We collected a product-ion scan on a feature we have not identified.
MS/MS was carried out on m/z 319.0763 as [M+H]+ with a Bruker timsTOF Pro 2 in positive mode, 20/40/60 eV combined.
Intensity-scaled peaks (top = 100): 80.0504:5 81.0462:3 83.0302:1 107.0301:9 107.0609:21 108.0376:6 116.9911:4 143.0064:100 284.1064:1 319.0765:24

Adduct [M+H]+ -> M = 319.0763 - 1.0073 = 318.0690 Da
Accurate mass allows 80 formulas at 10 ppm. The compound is C15H12ClFN4O (+2.1 ppm, 11 rings plus double bonds).
My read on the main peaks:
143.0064 C7H5ClF+, loss of C8H8N4O
108.0376 C7H5F+, loss of C8H8ClN4O
107.0609 C6H7N2+, loss of C9H6ClFN2O
107.0301 C7H4F+, loss of C8H9ClN4O
For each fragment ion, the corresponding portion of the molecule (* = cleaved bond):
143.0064 *Cc1ccc(F)c(Cl)c1
108.0376 *Cc1ccc(F)c(*)c1
107.0609 *C1(n2cccn2)CC1
107.0301 *Cc1ccc(F)c(*)c1
The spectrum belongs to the C15H12ClFN4O compound Fc1ccc(Cc2noc(C3(n4cccn4)CC3)n2)cc1Cl.
